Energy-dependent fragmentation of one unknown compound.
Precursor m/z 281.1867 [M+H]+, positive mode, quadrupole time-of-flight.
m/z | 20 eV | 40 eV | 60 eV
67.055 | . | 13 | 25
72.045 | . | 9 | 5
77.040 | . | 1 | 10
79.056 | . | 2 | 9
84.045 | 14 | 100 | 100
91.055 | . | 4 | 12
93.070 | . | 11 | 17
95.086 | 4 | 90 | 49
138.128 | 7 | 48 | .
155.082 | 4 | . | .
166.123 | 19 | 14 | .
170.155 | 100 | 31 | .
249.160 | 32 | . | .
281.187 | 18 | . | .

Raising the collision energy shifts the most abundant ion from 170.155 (C10H20NO+) to 84.045 (C4H6NO+).
1. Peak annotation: 249.160 C14H21N2O2+, 170.155 C10H20NO+, 166.123 C10H16NO+, 138.128 C9H16N+, 95.086 C7H11+, 93.070 C7H9+, 91.055 C7H7+, 84.045 C4H6NO+
2. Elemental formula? C15H24N2O3
3. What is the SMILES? COCCN(CC1CC=CCC1)C(=O)C1CCC(=O)N1
